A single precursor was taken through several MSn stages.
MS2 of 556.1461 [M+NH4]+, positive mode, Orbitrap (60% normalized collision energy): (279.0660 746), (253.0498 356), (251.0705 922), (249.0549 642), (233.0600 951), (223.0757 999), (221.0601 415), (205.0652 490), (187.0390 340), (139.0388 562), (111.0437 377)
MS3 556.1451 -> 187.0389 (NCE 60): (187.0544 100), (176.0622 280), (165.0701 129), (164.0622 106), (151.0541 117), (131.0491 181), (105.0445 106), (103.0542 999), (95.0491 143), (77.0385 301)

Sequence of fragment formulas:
C27H26NO12+ -(C16H19NO9)-> C11H7O3+
Empirical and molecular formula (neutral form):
C27H22O12
Which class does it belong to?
Phenylpropanoids and polyketides / 2-arylbenzofuran flavonoids
Classification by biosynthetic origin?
Shikimates and Phenylpropanoids; Lignans
What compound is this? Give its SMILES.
O=C(C=Cc1ccc(O)c2c1C(C(=O)O)C(c1ccc(O)c(O)c1)O2)OC(Cc1ccc(O)c(O)c1)C(=O)O
What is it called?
Lithospermic acid
